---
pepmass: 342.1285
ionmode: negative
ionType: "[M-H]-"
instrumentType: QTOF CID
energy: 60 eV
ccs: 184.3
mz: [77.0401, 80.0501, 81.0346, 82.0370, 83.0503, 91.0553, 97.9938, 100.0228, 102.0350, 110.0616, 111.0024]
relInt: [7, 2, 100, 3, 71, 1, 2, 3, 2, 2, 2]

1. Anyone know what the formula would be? C18H21N3O2S
2. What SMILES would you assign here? CCc1ncsc1NC(=O)C(c1ccccc1)N1CCCCC1=O
